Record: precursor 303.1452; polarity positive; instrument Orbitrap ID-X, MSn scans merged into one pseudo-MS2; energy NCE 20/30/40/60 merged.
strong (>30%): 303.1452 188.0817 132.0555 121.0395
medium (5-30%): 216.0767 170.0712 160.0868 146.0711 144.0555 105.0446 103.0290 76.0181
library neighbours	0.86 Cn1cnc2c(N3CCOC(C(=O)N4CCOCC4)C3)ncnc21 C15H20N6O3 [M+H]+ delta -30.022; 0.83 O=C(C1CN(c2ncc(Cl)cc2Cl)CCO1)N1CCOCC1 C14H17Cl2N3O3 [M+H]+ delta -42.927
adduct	[M+H]+
neutral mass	302.1379
formula	C15H18N4O3
groups	amide, nitrile, pyridine, morpholine
smiles	N#Cc1ccnc(N2CCOC(C(=O)N3CCOCC3)C2)c1
name	2-[2-(morpholine-4-carbonyl)morpholin-4-yl]pyridine-4-carbonitrile
